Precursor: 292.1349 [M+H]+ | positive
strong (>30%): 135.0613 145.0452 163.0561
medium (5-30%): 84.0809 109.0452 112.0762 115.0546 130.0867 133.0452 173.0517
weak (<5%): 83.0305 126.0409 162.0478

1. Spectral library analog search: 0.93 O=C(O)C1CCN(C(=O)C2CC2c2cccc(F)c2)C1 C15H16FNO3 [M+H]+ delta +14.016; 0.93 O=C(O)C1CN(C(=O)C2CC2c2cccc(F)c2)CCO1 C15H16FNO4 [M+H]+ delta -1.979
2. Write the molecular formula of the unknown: C16H18FNO3
3. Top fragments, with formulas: 163.0561 C10H8FO+, 145.0452 C10H6F+, 135.0613 C9H8F+
4. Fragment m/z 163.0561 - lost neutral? C6H11NO2
5. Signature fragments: 109.0452 = fluorobenzyl
6. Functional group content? carboxylic acid, amide, benzene ring, pyrrolidine, aryl fluoride
7. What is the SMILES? CC1(C(=O)O)CCN(C(=O)C2CC2c2cccc(F)c2)C1
8. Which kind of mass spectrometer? Bruker timsTOF Pro 2
9. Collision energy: 40 eV
10. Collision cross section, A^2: 166.8
